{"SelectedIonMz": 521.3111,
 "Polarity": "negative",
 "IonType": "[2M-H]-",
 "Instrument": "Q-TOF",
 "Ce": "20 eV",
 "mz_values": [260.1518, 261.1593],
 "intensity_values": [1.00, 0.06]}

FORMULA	C13H19N5O
FRAGMENTS	260.1518 C13H18N5O-
